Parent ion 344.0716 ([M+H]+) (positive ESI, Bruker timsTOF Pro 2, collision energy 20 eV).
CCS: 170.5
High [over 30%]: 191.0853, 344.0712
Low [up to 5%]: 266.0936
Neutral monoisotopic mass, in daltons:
343.0636
Q: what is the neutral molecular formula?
C11H16F3N3O2S2
Write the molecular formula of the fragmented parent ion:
C11H17F3N3O2S2+
Identify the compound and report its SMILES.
CC1CN(Cc2nc(C(F)(F)F)cs2)CCN1S(C)(=O)=O
